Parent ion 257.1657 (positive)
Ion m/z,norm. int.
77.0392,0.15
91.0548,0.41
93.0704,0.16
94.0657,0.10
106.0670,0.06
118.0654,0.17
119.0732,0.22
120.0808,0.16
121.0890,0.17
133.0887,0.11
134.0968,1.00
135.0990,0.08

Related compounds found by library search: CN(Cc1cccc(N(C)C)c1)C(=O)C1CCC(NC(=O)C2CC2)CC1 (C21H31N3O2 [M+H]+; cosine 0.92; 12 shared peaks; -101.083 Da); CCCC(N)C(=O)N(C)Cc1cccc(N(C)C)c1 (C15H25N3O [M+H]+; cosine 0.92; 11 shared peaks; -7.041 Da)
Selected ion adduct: [M+H]+
Possible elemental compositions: C14H25O2P (-3.1 ppm), C16H20N2O (+3.4 ppm), C15H25ClO (-3.8 ppm), C6H18F2N8O (+4.9 ppm), C11H20F4N2 (+8.4 ppm); 11 CHNOPSFCl formulas within 10 ppm
From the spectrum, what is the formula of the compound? C16H20N2O
What's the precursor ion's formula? C16H21N2O+
What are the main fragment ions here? 134.0968 C9H12N+, 121.0890 C8H11N+, 119.0732 C8H9N+, 118.0654 C8H8N+, 91.0548 C7H7+
Which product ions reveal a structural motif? 91.0548 = benzyl/tropylium, 77.0392 = phenyl
Q: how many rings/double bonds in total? 8
Which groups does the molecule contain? phenol, secondary amine, aniline nitrogen, benzene ring
Propose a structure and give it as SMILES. CN(C)c1cccc(CNCc2cccc(O)c2)c1
Instrument: Bruker timsTOF Pro 2
Energy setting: 40 eV
